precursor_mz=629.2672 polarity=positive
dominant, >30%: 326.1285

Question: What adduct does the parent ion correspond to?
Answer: [2M+Na]+
Question: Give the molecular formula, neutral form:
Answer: C16H18FN3O2
Question: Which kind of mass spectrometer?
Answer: Bruker timsTOF Pro 2
Question: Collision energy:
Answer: 20 eV
Question: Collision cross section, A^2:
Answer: 247.0
